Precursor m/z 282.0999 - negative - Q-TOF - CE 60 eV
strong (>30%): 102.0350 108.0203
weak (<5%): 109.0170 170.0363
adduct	[M-H]-
formula	C14H13N5O2
precursor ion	C14H12N5O2-
fragments	108.0203 C4H2N3O-, 102.0350 C7H4N-
smiles	N#Cc1ccc(C(=O)Nc2ccn(CCC(N)=O)n2)cc1
